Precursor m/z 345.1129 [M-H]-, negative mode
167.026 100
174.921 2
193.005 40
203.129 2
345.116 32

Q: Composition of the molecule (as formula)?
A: C17H19ClN4O2
Q: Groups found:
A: amide; benzene ring; aryl chloride
Q: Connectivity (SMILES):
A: c1(CNC(=O)C2CCOc3ccc(Cl)cc32)nnc(C)n1C1CC1
Q: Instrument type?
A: Bruker timsTOF Pro 2
Q: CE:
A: 20 eV
Q: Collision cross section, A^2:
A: 200.8
